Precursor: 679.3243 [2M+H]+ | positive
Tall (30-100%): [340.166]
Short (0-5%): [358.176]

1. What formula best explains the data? C19H21N3O3
2. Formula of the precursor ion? C38H43N6O6+
3. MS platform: Bruker timsTOF Pro 2
4. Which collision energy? 20 eV
5. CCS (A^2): 257.7
